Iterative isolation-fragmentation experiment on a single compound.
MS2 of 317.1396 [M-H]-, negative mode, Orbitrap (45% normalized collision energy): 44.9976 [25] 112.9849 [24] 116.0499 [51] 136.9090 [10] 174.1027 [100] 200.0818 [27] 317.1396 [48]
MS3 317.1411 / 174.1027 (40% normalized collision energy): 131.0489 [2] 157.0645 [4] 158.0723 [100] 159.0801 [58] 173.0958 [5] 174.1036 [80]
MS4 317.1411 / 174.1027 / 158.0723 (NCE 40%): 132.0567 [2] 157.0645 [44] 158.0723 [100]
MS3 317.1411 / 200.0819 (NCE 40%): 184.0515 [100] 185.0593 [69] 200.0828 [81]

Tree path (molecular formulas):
C19H17N4O-, minus C9H5NO gives C10H12N3-, minus CH4 gives C9H8N3-
C19H17N4O-, minus C8H7N gives C11H10N3O-
- So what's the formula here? C19H18N4O
- Record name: EiM08-38465
- What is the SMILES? c1cc2nc(C(C)C)[nH]c2cc1NC(=O)c1cccc2[nH]ccc12
